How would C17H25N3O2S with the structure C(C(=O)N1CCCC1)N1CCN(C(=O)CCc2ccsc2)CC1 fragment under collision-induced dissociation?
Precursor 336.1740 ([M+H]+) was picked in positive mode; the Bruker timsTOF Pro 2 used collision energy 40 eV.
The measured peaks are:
70.066	5
97.011	17
99.092	100
111.027	11
127.087	3
182.064	9
194.064	4
198.160	12
208.079	5
237.106	36
239.104	3
Ion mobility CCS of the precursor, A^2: 180.6
